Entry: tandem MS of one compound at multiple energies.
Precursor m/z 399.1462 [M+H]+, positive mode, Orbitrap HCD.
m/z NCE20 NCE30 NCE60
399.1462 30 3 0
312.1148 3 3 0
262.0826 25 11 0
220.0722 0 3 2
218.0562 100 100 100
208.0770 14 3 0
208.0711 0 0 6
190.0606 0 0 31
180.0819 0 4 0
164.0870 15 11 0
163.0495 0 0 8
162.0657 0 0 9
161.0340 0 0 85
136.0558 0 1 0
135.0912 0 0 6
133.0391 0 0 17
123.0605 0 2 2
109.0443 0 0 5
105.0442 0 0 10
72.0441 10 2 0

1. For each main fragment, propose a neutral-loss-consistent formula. 262.0826 C12H12N3O4+, 218.0562 C10H8N3O3+, 208.0770 C11H11FNO2+, 190.0606 C9H8N3O2+, 164.0870 C10H11FN+, 161.0340 C8H5N2O2+
2. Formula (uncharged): C20H19FN4O4
3. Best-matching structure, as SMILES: Cn1c(=O)c2cc(C(=O)N3CCOC(c4ccccc4F)C3)cnc2n(C)c1=O
